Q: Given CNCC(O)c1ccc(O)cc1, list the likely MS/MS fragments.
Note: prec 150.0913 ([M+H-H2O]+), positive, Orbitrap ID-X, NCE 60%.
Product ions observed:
(135.0677,184) = C8H9NO+
(134.0599,290) = C8H8NO+
(120.0442,121)
(118.0649,90) = C8H8N+
(108.0567,89) = C7H8O+
(107.0489,1000) = C7H7O+
(106.0649,89) = C7H8N+
(95.0489,279) = C6H7O+
(91.0540,638) = C7H7+
(79.0540,135) = C6H7+
(65.0384,118) = C5H5+
(42.0337,233) = C2H4N+
